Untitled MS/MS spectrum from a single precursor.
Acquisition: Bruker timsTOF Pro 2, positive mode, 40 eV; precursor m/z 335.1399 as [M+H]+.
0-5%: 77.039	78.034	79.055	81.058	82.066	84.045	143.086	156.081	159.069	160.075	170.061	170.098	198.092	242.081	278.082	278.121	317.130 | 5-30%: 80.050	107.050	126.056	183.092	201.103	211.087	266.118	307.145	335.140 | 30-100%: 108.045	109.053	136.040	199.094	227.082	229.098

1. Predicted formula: C20H18N2O3
2. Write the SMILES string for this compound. Cc1ccc(Oc2ccc(NC(=O)c3ccn(C)c(=O)c3)cc2)cc1
